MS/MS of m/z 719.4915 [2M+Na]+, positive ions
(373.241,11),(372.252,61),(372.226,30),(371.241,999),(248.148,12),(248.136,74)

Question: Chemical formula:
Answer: C19H32N4O2
Question: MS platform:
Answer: Bruker timsTOF Pro 2
Question: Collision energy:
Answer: 20/40/60 eV combined
Question: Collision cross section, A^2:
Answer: 272.5
